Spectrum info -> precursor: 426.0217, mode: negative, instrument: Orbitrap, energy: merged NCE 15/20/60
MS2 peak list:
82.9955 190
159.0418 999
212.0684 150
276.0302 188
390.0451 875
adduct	[M+Cl]-
candidate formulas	C16H16F3NO3S2 (-0.2 ppm), C16H8F3N5O4 (-1.4 ppm), C9H19ClF4N3O3PS (+3.5 ppm); 97 CHNOPSFCl formulas within 5 ppm
formula	C16H16F3NO3S2
precursor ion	C16H16ClF3NO3S2-
smiles	O=S(=O)(NC1(c2cccs2)CCOCC1)c1ccc(C(F)(F)F)cc1
